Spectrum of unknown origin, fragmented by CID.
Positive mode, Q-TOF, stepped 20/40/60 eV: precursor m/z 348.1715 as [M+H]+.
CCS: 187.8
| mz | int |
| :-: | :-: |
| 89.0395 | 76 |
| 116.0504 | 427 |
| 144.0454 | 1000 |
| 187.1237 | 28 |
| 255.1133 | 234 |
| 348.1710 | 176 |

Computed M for [M+H]+: 348.1715 - 1.0073 = 347.1642
Mass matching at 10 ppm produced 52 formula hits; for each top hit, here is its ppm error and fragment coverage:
C14H21N9S +0.5 ppm, 100%
C18H22FN3O3 -0.9 ppm, 100%
C21H21N3O2 +2.4 ppm, 100%
C16H22ClN7 +4.9 ppm, 100%
No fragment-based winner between C21H21N3O2 and C14H21N9S; C21H21N3O2 is assigned (+2.4 ppm, RDBE 13).
Can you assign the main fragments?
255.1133 C15H15N2O2+, loss of C6H7N
144.0454 C9H6NO+, loss of C12H16N2O
116.0504 C8H6N+, loss of C13H16N2O2
For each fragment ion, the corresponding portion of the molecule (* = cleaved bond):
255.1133 *C(=O)C1CCCN(C(=O)c2cc3ccccn3c2)C1
144.0454 *C(=O)c1cc2ccccn2c1
116.0504 *c1cc2ccccn2c1
The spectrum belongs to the C21H21N3O2 compound O=C(Nc1ccccc1)C1CCCN(C(=O)c2cc3ccccn3c2)C1.
